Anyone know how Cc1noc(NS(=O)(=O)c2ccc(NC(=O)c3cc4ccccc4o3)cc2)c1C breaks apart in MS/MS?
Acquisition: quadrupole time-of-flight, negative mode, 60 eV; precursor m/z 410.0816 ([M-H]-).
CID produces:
105.0455 3
117.0346 100
133.0409 5
134.0251 6
153.9967 2
197.0024 17
208.0770 3
236.0718 3
CCS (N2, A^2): 204.8
